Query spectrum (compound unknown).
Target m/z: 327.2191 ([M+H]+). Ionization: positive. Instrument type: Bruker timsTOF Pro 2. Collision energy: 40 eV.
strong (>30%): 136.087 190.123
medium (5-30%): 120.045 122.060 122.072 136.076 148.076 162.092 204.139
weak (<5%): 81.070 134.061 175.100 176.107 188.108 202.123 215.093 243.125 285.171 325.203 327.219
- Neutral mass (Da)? 326.2107
- Formula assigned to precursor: C19H27N4O+
- Propose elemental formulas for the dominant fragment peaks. 204.139 C13H18NO+, 190.123 C12H16NO+, 162.092 C10H12NO+, 148.076 C9H10NO+, 136.087 C7H10N3+, 136.076 C8H10NO+, 122.072 C6H8N3+, 122.060 C7H8NO+
- Fragment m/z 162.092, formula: C10H12NO+
- What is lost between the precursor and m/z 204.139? C6H9N3
- Anyone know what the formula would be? C19H26N4O
- Rings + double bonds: 9
- Please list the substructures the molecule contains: aniline nitrogen, benzene ring, piperidine
- Elucidated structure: Cc1nnc(COc2ccccc2N2CCCC(C)C2)n1C1CC1
